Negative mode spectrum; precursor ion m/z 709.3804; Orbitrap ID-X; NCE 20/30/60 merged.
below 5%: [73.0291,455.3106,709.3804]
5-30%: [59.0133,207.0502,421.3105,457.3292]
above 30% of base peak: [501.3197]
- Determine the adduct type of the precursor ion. [M+HCOO]-
- Mass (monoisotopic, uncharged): 664.3823
- Any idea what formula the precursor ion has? C37H57O13-
- Main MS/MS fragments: 501.3197 C30H45O6-, 421.3105 C29H41O2-, 59.0133 C2H3O2-
- Which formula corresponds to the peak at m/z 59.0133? C2H3O2-
- Mass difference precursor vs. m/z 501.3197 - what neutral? C7H12O7
- Telltale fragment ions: 59.0133 = acetate or sugar cross-ring ion
- What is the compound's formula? C36H56O11
- What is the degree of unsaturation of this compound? 9
- Ontology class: Triterpenoids
- Structural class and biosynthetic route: Terpenoids > Triterpenoids
- List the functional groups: ester; aldehyde; alcohol; glycoside
- Can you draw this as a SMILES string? CC1(C)CCC2(C(=O)OC3OC(CO)C(O)C(O)C3O)CCC3(C)C(=CCC4C5(C)CC(O)C(O)C(C)(C=O)C5CCC43C)C2C1O
